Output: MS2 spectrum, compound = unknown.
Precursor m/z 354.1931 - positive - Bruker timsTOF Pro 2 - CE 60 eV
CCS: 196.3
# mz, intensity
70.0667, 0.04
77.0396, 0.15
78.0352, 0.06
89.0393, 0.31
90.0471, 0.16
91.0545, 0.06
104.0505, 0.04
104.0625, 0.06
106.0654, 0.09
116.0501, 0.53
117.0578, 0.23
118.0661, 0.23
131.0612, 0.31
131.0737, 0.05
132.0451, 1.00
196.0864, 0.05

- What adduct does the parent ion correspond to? [M+H]+
- What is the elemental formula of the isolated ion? C19H24N5O2+
- Formula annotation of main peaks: 131.0612 C8H7N2+, 91.0545 C7H7+, 90.0471 C7H6+, 89.0393 C7H5+, 77.0396 C6H5+
- Lost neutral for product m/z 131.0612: C11H17N3O2
- Formula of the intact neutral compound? C19H23N5O2
- Unsaturation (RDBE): 11
- Substructures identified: primary amine; benzene ring; pyrazole
- Structure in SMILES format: Cc1cc(C)n(Cc2ccc(-c3noc(C4OCCC4CN)n3)cc2)n1
